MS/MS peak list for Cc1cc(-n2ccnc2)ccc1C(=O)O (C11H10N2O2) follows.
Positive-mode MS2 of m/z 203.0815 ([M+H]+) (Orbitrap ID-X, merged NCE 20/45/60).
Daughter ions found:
42.0338;0.02
77.0384;0.03 [C6H5+]
79.0540;0.04 [C6H7+]
91.0541;0.03 [C7H7+]
95.0489;0.03 [C6H7O+]
105.0698;0.05
117.0572;0.32
118.0651;0.11
130.0651;0.04
132.0808;0.04
157.0761;0.04 [C10H9N2+]
159.0918;0.13 [C10H11N2+]
203.0816;1.00 [C11H11N2O2+]
